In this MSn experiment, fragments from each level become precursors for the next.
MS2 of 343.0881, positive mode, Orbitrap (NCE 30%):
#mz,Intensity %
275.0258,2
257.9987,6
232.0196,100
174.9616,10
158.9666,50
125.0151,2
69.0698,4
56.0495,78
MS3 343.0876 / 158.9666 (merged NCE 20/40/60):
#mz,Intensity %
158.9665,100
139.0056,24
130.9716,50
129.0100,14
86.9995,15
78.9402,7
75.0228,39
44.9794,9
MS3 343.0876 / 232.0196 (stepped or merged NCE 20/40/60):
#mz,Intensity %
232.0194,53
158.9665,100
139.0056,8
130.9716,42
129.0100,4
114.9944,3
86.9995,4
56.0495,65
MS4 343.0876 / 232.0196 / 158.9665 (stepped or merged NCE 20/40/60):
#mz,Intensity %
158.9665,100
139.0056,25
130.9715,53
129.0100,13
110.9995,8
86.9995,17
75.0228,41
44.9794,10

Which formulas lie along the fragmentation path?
C15H20ClN2O3S+, minus C9H16N2O2 gives C6H4ClOS+
C15H20ClN2O3S+, minus C6H9NO gives C9H11ClNO2S+, minus C3H7NO gives C6H4ClOS+
Q: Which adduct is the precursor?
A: [M+H]+
Q: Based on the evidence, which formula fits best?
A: C15H19ClN2O3S
Q: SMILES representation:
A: C1(NC(=O)N2CC(S(=O)(=O)c3ccc(Cl)cc3)C2)CCCC1
